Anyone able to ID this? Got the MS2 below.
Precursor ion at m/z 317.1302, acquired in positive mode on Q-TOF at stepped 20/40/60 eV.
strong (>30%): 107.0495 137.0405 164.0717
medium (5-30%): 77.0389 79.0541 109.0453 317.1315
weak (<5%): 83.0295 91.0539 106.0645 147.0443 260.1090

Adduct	[M+H]+
Neutral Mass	316.1223
Fragments	137.0405 C8H6FO+, 109.0453 C7H6F+, 107.0495 C7H7O+
Formula	C17H17FN2O3
Groups	amide; benzene ring; aryl fluoride
Smiles	Cc1cc(C(=O)NCc2cccc(OCC(N)=O)c2)ccc1F
